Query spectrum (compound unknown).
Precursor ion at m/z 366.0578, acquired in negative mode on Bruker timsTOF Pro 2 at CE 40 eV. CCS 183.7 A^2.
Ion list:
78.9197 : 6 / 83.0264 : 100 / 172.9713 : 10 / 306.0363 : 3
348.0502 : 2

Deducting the [M-H]- adduct from the precursor gives 366.0578 + 1.0073 = 367.0651 Da.
Elemental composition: C14H18BrN5O2, +1.9 ppm, RDBE 8.
Fragment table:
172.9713 C5H6BrN2-, loss of C9H11N3O2
83.0264 C3H3N2O-, loss of C11H14BrN3O
78.9197 Br-, loss of C14H17N5O2; bromide
Fragment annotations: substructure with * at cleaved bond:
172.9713 *c1[nH]nc(CC)c1Br
83.0264 *c1noc(C)n1
Name: 4-bromo-N-[1-cyclopropyl-1-(5-methyl-1,2,4-oxadiazol-3-yl)ethyl]-3-ethyl-1H-pyrazole-5-carboxamide; Formula: C14H18BrN5O2; SMILES: CCc1n[nH]c(C(=O)NC(C)(c2noc(C)n2)C2CC2)c1Br
